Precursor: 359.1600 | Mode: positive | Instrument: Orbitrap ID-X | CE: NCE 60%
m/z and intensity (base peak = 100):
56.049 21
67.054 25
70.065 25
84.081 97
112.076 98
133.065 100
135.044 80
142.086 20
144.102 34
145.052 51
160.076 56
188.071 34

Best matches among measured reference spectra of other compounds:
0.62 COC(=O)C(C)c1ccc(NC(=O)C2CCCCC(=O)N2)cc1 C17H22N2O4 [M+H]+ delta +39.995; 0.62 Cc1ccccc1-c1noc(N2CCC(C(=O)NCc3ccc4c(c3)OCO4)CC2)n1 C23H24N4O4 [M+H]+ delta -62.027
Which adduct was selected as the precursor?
[M+H]+
Monoisotopic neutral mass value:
358.1529
Provide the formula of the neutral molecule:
C19H22N2O5
Formula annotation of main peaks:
160.076 C10H10NO+; 145.052 C9H7NO+; 135.044 C8H7O2+; 112.076 C6H10NO+; 84.081 C5H10N+
Class-specific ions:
84.081 = tetrahydropyridinium (piperidine type)
Best-matching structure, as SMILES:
COC(=O)C1CCN(C(=O)Cc2cc(-c3ccc(OC)cc3)on2)CC1
What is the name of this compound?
Methyl 1-(2-(5-(4-methoxyphenyl)isoxazol-3-yl)acetyl)piperidine-4-carboxylate
